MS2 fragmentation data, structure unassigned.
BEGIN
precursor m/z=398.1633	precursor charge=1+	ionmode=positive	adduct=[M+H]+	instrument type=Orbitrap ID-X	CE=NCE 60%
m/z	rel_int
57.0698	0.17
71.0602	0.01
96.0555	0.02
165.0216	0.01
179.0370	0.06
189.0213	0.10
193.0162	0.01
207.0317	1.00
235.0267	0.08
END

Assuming [M+H]+, subtracting the adduct gives 398.1633 - 1.0073 = 397.1560 Da for the neutral.
53 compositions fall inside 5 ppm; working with C22H24ClN3O2 (+0.8 ppm; RDBE 12).
Annotated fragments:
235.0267 C11H8ClN2O2+, loss of C11H17N
207.0317 C10H8ClN2O+, loss of C12H17NO
189.0213 C10H6ClN2+, loss of C12H19NO2
179.0370 C9H8ClN2+, loss of C13H17NO2
57.0698 C4H9+, loss of C18H16ClN3O2; butyl cation
For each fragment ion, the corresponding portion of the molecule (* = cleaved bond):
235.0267 *C(=O)CCc1nc2cc(Cl)ccc2n(*)c1=O
57.0698 *CC(C)C
Conclusion: 3-(7-chloro-4-isobutyl-3-oxo-3,4-dihydro-2-quinoxalinyl)-N-(3-methylphenyl)propanamide, C22H24ClN3O2, Cc1cccc(NC(=O)CCc2nc3cc(Cl)ccc3n(CC(C)C)c2=O)c1.
